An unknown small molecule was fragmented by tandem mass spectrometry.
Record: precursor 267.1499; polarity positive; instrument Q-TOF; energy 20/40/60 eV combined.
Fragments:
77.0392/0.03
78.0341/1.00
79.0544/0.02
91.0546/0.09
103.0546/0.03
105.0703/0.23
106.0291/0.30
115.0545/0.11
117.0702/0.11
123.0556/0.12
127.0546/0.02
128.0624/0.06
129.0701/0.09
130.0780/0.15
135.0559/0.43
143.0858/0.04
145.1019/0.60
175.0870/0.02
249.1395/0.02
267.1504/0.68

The [M+H]+ assignment implies a neutral mass of 267.1499 - 1.0073 = 266.1426 Da.
At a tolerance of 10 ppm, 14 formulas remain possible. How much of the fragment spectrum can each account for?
C9H20ClFN6 +1.6 ppm, 47%
C14H19FN2O2 -1.6 ppm, 99%
C17H18N2O +2.7 ppm, 100%
C10H15FN8 +8.5 ppm, 74%
C14H22N2OS -10.0 ppm, 99%
Fragment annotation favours C17H18N2O, with a +2.7 ppm error and RDBE of 10.
Peak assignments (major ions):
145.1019 C11H13+, loss of C6H6N2O
135.0559 C7H7N2O+, loss of C10H12
130.0780 C10H10+, loss of C7H9N2O
123.0556 C6H7N2O+, loss of C11H12
106.0291 C6H4NO+, loss of C11H15N
105.0703 C8H9+, loss of C9H10N2O
78.0341 C5H4N+, loss of C12H15NO
Fragments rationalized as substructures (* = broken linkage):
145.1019 *CCC(C*)c1ccccc1C
123.0556 *N(*)C(=O)c1ccccn1
106.0291 *C(=O)c1ccccn1
105.0703 *C(*)c1ccccc1C
Annotated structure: 2-[3-(2-methylphenyl)pyrrolidine-1-carbonyl]pyridine (C17H18N2O), Cc1ccccc1C1CCN(C(=O)c2ccccn2)C1
